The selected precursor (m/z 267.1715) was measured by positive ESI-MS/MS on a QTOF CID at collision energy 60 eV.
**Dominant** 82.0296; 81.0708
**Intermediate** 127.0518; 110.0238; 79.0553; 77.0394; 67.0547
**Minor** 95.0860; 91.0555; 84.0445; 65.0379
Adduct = [M+H]+
Formula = C14H22N2O3
Fragments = 110.0238 C5H4NO2+, 82.0296 C4H4NO+, 81.0708 C6H9+, 79.0553 C6H7+, 67.0547 C5H7+
Groups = amide; alcohol
Smiles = Cc1cc(C(=O)NC(C)(CO)C2CCCCC2)on1
